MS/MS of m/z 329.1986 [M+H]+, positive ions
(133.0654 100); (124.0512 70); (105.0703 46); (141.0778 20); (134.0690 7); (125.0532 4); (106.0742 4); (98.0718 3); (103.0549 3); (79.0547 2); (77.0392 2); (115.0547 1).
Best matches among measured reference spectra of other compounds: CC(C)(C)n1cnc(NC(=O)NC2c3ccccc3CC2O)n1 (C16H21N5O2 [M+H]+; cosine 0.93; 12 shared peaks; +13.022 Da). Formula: C18H24N4O2. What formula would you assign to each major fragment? 133.0654 C9H9O+; 124.0512 C5H6N3O+; 105.0703 C8H9+. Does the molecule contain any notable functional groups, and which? urea, benzene ring, pyrazole. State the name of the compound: 3-(1-tert-butyl-3-methyl-1H-pyrazol-5-yl)-1-(3,4-dihydro-2H-1-benzopyran-4-yl)urea. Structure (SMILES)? Cc1cc(NC(=O)NC2CCOc3ccccc32)n(C(C)(C)C)n1. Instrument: Bruker timsTOF Pro 2. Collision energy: 40 eV.
